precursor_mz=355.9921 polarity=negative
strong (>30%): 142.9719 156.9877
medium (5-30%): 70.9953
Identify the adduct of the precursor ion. [M+Cl]-. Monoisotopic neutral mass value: 321.0226. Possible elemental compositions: C15H12ClNO3S (+0.2 ppm), C14H12NO4PS (+0.7 ppm), C16H7F4NS (-2.6 ppm), C10H13Cl2N5OS (+2.8 ppm); 43 CHNOPSFCl formulas within 5 ppm. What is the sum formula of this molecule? C15H12ClNO3S. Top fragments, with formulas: 156.9877 C7H6ClS-. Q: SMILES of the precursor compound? O=C(CSc1ccc(Cl)cc1)Nc1ccc2c(c1)OCO2. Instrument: Orbitrap ID-X. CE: NCE 60%.
